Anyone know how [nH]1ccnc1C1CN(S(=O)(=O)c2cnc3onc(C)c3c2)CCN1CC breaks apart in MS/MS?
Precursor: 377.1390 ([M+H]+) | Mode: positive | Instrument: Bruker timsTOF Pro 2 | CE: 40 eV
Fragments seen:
69.0448 | 24 <C3H5N2+>
83.0602 | 8 <C4H7N2+>
96.0683 | 5 <C5H8N2+>
97.0759 | 5 <C5H9N2+>
111.0920 | 100 <C6H11N2+>
309.1014 | 8 <C13H17N4O3S+>
